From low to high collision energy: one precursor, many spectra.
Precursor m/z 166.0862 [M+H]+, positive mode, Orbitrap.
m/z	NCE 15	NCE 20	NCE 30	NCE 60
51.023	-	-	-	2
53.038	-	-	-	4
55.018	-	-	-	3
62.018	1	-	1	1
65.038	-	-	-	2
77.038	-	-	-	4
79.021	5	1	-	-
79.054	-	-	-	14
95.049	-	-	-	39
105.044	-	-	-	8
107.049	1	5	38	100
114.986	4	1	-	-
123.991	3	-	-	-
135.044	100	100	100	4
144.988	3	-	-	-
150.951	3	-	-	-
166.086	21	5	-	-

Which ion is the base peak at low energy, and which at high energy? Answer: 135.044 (C8H7O2+) and 107.049 (C7H7O+), respectively.
Question: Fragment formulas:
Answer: 135.044 C8H7O2+; 107.049 C7H7O+; 95.049 C6H7O+; 79.054 C6H7+
Question: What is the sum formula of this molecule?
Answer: C9H11NO2
Question: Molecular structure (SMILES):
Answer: c1(CNC)ccc(C(=O)O)cc1
